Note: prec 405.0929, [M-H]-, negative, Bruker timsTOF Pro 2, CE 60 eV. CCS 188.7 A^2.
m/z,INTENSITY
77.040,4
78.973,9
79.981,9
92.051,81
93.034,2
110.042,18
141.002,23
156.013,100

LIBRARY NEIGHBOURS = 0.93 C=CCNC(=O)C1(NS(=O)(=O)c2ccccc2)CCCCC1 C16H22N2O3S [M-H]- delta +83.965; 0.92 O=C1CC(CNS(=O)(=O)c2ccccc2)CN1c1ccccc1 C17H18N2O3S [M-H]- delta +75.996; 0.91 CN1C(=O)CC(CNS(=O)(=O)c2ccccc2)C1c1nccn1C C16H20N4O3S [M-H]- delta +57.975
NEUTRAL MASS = 406.0999
CANDIDATE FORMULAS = C19H19FN2O5S (+0.8 ppm), C16H23O10P (-6.7 ppm), C23H19FN2S2 (+6.9 ppm); 220 CHNOPSFCl formulas within 10 ppm
FORMULA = C19H19FN2O5S
FRAGMENTS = 156.013 C6H6NO2S-; 141.002 C6H5O2S-; 110.042 C6H5FN-; 92.051 C6H6N-; 78.973 HNO2S-
SMILES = O=C(Nc1ccc(F)cc1)C1CCN(S(=O)(=O)c2ccc(C(=O)O)cc2)CC1
